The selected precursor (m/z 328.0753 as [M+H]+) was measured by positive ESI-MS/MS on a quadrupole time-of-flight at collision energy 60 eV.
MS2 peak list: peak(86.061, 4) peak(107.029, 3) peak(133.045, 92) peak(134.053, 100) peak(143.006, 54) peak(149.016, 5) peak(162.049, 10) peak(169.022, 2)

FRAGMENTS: 149.016 C9H6Cl+; 143.006 C7H5ClF+; 134.053 C9H7F+; 133.045 C9H6F+; 86.061 C4H8NO+
FORMULA: C15H15ClFNO4
GROUPS: carboxylic acid; amide; benzene ring; morpholine; aryl fluoride; aryl chloride
SMILES: O=C(O)C1CN(C(=O)C2CC2c2c(F)cccc2Cl)CCO1
